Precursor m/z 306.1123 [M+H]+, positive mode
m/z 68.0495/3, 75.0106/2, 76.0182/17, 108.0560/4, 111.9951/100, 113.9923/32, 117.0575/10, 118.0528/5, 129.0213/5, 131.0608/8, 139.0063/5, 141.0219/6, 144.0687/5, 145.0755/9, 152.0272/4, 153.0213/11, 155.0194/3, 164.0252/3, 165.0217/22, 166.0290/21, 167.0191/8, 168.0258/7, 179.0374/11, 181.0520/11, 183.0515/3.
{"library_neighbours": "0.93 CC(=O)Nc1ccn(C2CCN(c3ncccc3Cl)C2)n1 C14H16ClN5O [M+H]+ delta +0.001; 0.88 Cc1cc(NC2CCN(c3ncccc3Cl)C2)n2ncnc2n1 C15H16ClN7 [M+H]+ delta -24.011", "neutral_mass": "305.1043", "candidate_formulas": "C14H16ClN5O (+2.2 ppm), C14H18F3NOS (-3.6 ppm), C13H17F2NO5 (-8.0 ppm); 48 CHNOPSFCl formulas within 10 ppm", "formula": "C14H16ClN5O", "fragments": "181.0520 C9H10ClN2+; 179.0374 C9H8ClN2+; 165.0217 C8H6ClN2+; 153.0213 C7H6ClN2+; 145.0755 C9H9N2+; 117.0575 C8H7N+; 111.9951 C5H3ClN+; 76.0182 C5H2N+", "groups": "amide; pyridine; pyrrolidine; pyrazole; aryl chloride", "smiles": "CC(=O)Nc1ccn(C2CCN(c3ccc(Cl)cn3)C2)n1", "name": "N-{1-[1-(5-chloropyridin-2-yl)pyrrolidin-3-yl]-1H-pyrazol-3-yl}acetamide", "instrument": "Bruker timsTOF Pro 2", "collision_energy": "60 eV", "ccs": "163.6"}
